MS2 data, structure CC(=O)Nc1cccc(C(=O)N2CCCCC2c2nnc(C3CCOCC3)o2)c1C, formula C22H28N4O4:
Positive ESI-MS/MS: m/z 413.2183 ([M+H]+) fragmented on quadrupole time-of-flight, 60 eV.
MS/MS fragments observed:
- Minor: 120.081 [C8H10N+], 158.060 [C10H8NO+]
- Intermediate: 77.039 [C6H5+], 79.055, 107.050
- Dominant: 106.066 [C7H8N+], 134.061 [C8H8NO+], 148.076 [C9H10NO+], 176.071 [C10H10NO2+]
